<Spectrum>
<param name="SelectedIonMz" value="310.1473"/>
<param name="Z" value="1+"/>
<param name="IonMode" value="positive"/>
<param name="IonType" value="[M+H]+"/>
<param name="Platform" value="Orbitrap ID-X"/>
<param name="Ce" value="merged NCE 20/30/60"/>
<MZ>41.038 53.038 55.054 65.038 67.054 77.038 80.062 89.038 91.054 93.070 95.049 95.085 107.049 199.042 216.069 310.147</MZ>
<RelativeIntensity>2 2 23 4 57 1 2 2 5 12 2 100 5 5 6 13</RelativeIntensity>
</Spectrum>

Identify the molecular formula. C16H23NO3S. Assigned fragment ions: 216.069 C9H14NO3S+, 95.085 C7H11+, 93.070 C7H9+, 67.054 C5H7+, 55.054 C4H7+. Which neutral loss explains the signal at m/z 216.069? C7H10. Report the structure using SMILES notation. O=S(=O)(CCO)c1ccc(CNC2CCC23CCC3)cc1.
